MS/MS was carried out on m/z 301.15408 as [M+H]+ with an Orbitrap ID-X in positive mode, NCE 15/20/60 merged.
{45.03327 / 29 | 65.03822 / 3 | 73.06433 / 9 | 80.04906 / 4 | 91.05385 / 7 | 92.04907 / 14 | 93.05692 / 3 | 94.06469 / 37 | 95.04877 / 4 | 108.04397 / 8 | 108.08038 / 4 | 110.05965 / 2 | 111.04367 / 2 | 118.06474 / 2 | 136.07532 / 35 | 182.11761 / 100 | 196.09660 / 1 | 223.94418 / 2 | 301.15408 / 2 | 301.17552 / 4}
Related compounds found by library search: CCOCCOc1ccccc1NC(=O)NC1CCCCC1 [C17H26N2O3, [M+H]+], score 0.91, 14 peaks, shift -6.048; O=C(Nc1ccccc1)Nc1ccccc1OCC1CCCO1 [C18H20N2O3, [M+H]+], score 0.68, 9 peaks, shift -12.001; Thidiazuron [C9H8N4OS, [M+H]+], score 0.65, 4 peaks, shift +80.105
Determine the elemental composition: C17H20N2O3
For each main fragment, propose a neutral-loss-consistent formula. 182.11761 C10H16NO2+, 136.07532 C8H10NO+, 94.06469 C6H8N+, 92.04907 C6H6N+, 45.03327 C2H5O+
Report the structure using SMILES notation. CCOCCOc1ccccc1NC(=O)Nc1ccccc1
